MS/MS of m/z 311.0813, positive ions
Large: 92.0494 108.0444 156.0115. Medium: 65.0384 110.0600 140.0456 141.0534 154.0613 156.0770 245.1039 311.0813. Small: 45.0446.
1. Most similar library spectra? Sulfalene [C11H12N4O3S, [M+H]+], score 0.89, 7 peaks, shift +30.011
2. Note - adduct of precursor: [M+H]+
3. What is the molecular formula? C12H14N4O4S
4. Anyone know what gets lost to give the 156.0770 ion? C6H5NO2S
5. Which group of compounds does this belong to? Benzene and substituted derivatives / Benzenesulfonamides
6. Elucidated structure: COc1ncnc(NS(=O)(=O)c2ccc(N)cc2)c1OC
7. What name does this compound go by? Sulfadoxine
8. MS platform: Orbitrap ID-X
9. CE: NCE 20/30/60 merged
